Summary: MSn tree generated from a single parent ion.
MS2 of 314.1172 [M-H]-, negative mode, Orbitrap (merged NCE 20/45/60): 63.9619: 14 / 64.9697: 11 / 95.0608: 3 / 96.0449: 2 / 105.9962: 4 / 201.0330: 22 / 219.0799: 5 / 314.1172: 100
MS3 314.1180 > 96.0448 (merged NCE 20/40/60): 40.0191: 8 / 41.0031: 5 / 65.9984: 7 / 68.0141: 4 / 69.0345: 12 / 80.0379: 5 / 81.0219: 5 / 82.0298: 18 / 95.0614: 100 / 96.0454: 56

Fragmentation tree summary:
C13H20N3O4S- -(C8H14N2O3S)-> C5H6NO-
Formula	C13H21N3O4S
Smiles	C1(N2CC(NS(=O)(=O)c3c(C)noc3C)C2)CCOCC1
